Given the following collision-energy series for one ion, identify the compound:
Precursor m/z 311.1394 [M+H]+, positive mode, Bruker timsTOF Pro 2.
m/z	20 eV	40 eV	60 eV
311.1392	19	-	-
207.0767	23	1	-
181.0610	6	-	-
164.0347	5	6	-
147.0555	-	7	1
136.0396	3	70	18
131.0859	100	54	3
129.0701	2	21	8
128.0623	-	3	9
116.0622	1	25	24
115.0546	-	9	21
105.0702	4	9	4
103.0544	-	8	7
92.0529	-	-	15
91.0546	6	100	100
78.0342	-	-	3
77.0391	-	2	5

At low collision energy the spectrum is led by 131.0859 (C10H11+); at high energy, 91.0546 (C7H7+) takes over.
Question: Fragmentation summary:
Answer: 207.0767 C10H11N2O3+; 136.0396 C7H6NO2+; 131.0859 C10H11+; 129.0701 C10H9+; 116.0622 C9H8+; 115.0546 C9H7+; 91.0546 C7H7+
Question: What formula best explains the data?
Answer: C18H18N2O3
Question: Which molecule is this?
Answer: rac-methyl 6-{[(1R,2R)-2-phenylcyclobutyl]carbamoyl}pyridine-2-carboxylate
Question: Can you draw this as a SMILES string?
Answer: COC(=O)c1cccc(C(=O)NC2CCC2c2ccccc2)n1
